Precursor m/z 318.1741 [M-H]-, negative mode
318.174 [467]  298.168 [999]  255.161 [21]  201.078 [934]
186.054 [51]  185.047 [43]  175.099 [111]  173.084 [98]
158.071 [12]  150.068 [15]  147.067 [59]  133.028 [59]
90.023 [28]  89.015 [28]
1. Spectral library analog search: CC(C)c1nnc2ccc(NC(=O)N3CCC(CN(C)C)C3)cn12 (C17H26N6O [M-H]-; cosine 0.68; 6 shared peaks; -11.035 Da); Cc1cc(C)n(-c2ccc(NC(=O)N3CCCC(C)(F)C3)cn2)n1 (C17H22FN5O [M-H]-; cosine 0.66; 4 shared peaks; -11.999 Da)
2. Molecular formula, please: C16H22FN5O
3. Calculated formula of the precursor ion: C16H21FN5O-
4. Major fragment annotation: 298.168 C16H20N5O-, 201.078 C10H9N4O-, 186.054 C9H6N4O-, 185.047 C9H5N4O-, 175.099 C9H11N4-, 173.084 C9H9N4-
5. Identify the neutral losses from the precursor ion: FH (hydrogen fluoride) to 298.168
6. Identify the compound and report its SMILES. CC(C)c1nnc2ccc(NC(=O)N3CCCC(C)(F)C3)cn12
7. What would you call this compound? 3-fluoro-3-methyl-N-[3-(propan-2-yl)-[1,2,4]triazolo[4,3-a]pyridin-6-yl]piperidine-1-carboxamide
8. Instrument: Bruker timsTOF Pro 2
9. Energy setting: stepped 20/40/60 eV
10. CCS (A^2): 183.1
